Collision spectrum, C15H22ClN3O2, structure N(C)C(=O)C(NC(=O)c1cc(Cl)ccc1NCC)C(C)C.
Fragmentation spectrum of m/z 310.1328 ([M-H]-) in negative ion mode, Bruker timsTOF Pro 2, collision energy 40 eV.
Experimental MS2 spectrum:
{111.001, 2}
{112.028, 100}
{113.036, 3}
{126.012, 13}
{154.043, 4}
{155.083, 17}
{262.074, 10}
{277.099, 3}
CCS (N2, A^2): 184.9
